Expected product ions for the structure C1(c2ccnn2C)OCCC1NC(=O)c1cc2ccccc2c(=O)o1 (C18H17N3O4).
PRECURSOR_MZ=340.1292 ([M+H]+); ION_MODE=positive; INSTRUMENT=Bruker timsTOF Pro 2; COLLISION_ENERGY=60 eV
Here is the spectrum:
HIGH (over 30%): m/z 89.039
MID (5 to 30%): m/z 83.061, 95.061, 117.034, 145.029
LOW (up to 5%): m/z 109.040, 151.087
